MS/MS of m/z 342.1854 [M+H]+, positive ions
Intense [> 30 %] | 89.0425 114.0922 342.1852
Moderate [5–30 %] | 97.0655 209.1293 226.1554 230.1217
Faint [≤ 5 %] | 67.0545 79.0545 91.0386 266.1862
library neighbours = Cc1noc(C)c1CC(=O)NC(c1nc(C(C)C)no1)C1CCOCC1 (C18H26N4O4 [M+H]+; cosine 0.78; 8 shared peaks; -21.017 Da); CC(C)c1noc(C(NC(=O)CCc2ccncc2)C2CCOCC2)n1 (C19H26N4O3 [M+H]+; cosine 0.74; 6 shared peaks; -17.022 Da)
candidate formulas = C16H27N3O3S (+2.4 ppm), C21H24FNO2 (-2.9 ppm), C13H26ClF2N5O (-3.7 ppm), C11H28ClN7OS (+4.9 ppm), C13H25F2N3O5 (+5.6 ppm); 40 CHNOPSFCl formulas within 10 ppm
formula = C16H27N3O3S
fragments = 230.1217 C11H20NO2S+, 226.1554 C11H20N3O2+, 114.0922 C6H12NO+, 97.0655 C6H9O+, 89.0425 C4H9S+
smiles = CCC(SC)C(=O)NC(c1nc(C(C)C)no1)C1CCOCC1
instrument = Bruker timsTOF Pro 2
collision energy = 20/40/60 eV combined
ccs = 179.3
